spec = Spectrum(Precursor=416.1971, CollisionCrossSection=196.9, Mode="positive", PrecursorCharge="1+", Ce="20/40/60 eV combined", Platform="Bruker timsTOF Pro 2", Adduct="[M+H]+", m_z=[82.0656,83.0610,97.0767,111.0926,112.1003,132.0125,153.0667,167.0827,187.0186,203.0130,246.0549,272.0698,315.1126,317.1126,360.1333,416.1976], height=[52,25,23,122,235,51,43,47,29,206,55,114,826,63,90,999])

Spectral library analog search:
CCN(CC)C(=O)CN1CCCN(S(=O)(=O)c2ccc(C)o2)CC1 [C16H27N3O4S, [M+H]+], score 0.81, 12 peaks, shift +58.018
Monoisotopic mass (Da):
415.1889
Give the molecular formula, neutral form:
C17H29N5O5S
Product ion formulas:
315.1126 C12H19N4O4S+, 112.1003 C6H12N2+, 111.0926 C6H11N2+
Unsaturation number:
6
Tentative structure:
Cn1cc(S(=O)(=O)N2CCCN(CC(=O)NC(C)(C)C)CC2)c(=O)n(C)c1=O
